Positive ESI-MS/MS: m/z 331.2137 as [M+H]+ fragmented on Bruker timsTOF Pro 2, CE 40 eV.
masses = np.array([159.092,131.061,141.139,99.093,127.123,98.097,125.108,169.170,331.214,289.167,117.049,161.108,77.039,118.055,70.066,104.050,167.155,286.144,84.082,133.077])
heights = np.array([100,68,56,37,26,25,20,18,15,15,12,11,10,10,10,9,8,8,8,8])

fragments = 169.170 C10H21N2+, 159.092 C10H11N2+, 141.139 C8H17N2+, 131.061 C8H7N2+, 127.123 C7H15N2+, 125.108 C7H13N2+, 99.093 C5H11N2+, 98.097 C6H12N+
diagnostic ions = 77.039 = phenyl
formula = C18H26N4O2
smiles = CC(C)N1CCN(CCCn2c(-c3ccccc3)noc2=O)CC1
